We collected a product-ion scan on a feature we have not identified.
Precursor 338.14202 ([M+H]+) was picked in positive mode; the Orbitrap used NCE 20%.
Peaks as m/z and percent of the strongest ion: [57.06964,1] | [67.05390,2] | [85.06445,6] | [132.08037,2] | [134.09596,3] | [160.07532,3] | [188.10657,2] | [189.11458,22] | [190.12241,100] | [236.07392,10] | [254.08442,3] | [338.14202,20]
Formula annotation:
C17H23NO4S
SMILES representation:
C1c2ccccc2CCN1C(=O)C(C)S(=O)(=O)C1CCOCC1
